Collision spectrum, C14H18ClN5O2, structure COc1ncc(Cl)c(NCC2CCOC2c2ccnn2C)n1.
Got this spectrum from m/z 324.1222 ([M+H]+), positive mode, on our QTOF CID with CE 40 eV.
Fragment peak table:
83.050:3 94.066:4 95.061:7 108.082:2 115.006:4 122.084:7 123.092:13 129.022:7 135.092:9 136.051:3 143.001:44 153.103:56 158.011:3 165.103:6 172.028:100
Collision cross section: 170.4
